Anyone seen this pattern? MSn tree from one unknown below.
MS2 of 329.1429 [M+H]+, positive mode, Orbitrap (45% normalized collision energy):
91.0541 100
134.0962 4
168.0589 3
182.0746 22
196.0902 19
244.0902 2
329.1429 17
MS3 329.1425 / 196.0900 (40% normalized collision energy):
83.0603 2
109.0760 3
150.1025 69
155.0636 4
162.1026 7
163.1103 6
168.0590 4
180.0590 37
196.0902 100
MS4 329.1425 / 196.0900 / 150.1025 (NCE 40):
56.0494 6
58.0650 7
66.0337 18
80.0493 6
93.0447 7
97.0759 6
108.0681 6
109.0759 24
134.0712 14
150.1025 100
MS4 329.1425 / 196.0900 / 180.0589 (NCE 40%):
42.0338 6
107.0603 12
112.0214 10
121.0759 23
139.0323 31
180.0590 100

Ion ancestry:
C17H21N4OS+, minus C8H7NO gives C9H14N3S+, minus CH2S gives C8H12N3+
C17H21N4OS+, minus C8H7NO gives C9H14N3S+, minus CH4 gives C8H10N3S+
Q: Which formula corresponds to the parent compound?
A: C17H20N4OS
Q: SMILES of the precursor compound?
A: CSc1nc(C)cc(N2CCN(Cc3ccccc3)C(=O)C2)n1
